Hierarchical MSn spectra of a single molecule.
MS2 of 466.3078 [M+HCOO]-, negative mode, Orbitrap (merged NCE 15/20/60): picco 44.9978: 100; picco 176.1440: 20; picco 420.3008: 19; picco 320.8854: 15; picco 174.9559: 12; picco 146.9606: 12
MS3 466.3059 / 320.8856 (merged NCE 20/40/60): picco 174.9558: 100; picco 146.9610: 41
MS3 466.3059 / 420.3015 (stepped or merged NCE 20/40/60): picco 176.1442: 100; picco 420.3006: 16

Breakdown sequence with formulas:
C28H40N3O3-, minus CH2O2 gives C27H38N3O-
1. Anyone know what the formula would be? C27H39N3O
2. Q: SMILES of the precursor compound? CC(C)c1cccc(C(C)C)c1NC(=O)NCC1(c2ccc(N(C)C)cc2)CCCC1
3. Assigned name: Nevanimibe
